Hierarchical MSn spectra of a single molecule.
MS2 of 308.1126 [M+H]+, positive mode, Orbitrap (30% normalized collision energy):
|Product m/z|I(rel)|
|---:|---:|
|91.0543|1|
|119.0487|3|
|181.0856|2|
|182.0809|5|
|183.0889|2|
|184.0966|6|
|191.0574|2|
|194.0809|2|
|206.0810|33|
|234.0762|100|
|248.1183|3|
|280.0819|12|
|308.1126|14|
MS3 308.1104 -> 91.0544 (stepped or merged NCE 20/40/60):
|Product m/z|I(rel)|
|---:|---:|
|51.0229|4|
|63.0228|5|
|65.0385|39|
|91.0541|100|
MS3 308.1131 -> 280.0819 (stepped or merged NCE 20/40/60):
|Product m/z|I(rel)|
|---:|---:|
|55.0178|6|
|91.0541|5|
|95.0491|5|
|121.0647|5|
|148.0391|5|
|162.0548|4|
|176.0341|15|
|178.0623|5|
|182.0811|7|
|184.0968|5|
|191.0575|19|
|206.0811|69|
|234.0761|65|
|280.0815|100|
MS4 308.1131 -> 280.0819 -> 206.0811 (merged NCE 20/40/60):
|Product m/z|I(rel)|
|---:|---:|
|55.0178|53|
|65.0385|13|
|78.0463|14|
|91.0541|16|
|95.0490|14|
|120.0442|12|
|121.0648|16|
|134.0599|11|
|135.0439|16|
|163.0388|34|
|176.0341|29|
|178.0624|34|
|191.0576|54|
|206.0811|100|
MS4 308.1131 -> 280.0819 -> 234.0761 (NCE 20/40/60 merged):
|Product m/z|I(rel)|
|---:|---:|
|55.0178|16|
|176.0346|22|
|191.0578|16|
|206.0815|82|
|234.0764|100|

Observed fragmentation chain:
C15H18NO6+ -(C8H11NO6)-> C7H7+
C15H18NO6+ -(C2H4)-> C13H14NO6+ -(C2H2O3)-> C11H12NO3+
C15H18NO6+ -(C2H4)-> C13H14NO6+ -(CH2O2)-> C12H12NO4+
Neutral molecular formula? C15H17NO6. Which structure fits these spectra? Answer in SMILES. CCOC(=O)c1cc(-c2c(OC)cc(OC)cc2OC)no1.
